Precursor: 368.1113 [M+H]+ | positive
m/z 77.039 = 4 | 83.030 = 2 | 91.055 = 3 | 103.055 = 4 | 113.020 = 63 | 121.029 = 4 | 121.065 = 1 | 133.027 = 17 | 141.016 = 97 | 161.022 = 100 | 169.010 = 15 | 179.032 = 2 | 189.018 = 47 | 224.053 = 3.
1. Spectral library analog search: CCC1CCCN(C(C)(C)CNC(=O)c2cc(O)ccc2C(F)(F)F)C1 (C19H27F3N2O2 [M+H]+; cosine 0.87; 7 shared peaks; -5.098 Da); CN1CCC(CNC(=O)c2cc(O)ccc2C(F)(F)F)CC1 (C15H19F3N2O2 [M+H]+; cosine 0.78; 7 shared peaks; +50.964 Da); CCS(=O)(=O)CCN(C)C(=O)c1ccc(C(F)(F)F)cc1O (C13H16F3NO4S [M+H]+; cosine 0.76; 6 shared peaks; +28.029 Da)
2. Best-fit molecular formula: C18H16F3NO4
3. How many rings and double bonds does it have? 10
4. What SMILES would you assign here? CN(CC1COc2ccccc2O1)C(=O)c1cc(O)ccc1C(F)(F)F
5. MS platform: Bruker timsTOF Pro 2
6. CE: 60 eV
7. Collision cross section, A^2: 179.3
